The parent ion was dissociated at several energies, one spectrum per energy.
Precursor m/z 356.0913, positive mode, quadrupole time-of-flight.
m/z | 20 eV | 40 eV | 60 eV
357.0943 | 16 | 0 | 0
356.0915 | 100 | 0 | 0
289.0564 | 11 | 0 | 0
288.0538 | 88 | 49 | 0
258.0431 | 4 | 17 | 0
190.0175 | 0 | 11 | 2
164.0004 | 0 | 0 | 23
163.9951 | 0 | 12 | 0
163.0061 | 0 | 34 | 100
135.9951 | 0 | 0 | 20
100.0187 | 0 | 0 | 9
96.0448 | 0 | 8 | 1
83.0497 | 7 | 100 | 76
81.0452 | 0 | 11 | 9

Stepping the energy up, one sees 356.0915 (C17H15ClN5O2+) lose its lead to 163.0061 (C8H4ClN2+).
1. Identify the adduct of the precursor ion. [M+H]+
2. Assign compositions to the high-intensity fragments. 288.0538 C14H11ClN3O2+, 258.0431 C13H9ClN3O+, 190.0175 C9H5ClN3+, 163.0061 C8H4ClN2+, 135.9951 C7H3ClN+, 83.0497 C5H7O+, 81.0452 C4H5N2+
3. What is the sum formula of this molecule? C17H14ClN5O2
4. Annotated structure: N#Cc1cc(-c2nnc(C3OCCC3Cn3cccn3)o2)ccc1Cl
